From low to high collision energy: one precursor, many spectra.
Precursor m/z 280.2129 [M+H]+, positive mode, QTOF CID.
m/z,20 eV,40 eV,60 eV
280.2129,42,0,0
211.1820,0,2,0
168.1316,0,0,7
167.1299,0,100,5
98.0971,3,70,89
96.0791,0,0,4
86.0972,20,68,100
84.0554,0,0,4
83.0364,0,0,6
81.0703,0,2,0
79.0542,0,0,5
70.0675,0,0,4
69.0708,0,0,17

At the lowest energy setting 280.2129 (C14H26N5O+) is the base peak; at the highest, 86.0972 (C5H12N+) is.
Fragments	167.1299 C8H15N4+, 98.0971 C6H12N+, 86.0972 C5H12N+, 69.0708 C5H9+
Formula	C14H25N5O
Smiles	CC(C)(C)C(N)C(=O)N1CCCC(Cn2cncn2)C1
